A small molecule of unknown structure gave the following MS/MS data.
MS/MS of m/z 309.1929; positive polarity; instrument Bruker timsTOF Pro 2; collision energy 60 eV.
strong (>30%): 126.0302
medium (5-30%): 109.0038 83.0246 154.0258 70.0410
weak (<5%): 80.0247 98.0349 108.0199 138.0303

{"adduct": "[M+H]+", "formula": "C15H24N4O3", "smiles": "CC(C)CC1CCCCCN1C(=O)c1[nH]c(=O)[nH]c(=O)c1N"}
